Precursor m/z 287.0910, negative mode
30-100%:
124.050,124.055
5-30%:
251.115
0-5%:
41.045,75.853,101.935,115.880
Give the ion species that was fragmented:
[M+Cl]-
Deduce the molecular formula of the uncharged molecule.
C11H16N4O3
In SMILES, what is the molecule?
COc1nccc(NC(=O)NC2(CO)CCC2)n1
Instrument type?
Bruker timsTOF Pro 2
Energy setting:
stepped 20/40/60 eV
CCS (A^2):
268.1
